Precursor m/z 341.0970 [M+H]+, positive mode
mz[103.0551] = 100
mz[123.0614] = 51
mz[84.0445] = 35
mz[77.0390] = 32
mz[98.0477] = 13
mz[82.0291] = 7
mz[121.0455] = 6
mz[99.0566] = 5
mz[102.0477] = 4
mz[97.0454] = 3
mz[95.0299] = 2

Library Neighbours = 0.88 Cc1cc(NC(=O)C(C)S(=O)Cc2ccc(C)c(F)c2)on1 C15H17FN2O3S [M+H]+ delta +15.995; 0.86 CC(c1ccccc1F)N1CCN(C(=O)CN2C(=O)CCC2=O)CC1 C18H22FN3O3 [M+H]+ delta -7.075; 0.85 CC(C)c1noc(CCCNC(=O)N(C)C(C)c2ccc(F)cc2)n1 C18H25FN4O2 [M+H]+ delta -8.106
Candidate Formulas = C9H17ClN6O6 (-0.3 ppm), C15H17FN2O4S (+1.2 ppm), C15H15ClF2N4O (-1.5 ppm), C15H14F2N2O5 (+7.8 ppm); 94 CHNOPSFCl formulas within 10 ppm
Formula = C15H17FN2O4S
Diagnostic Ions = 77.0390 = phenyl
Smiles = Cc1cc(NC(=O)C(C)S(=O)(=O)C(C)c2ccc(F)cc2)on1
Name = 2-[1-(4-fluorophenyl)ethanesulfonyl]-N-(3-methyl-1,2-oxazol-5-yl)propanamide
Instrument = Bruker timsTOF Pro 2
Collision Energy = 60 eV
Ccs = 169.5
